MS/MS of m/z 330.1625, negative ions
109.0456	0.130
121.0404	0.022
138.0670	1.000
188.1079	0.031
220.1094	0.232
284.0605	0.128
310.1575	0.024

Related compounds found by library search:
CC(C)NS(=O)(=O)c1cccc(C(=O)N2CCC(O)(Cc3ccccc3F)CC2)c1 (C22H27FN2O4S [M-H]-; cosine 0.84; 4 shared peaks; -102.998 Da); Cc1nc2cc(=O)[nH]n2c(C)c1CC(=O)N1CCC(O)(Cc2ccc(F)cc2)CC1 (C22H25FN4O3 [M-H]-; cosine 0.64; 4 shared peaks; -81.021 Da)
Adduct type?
[M-H]-
Neutral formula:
C18H22FN3O2
Annotated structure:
O=C(CCc1cnc[nH]1)N1CCC(O)(Cc2ccccc2F)CC1
MS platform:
Orbitrap ID-X
Which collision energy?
NCE 20%
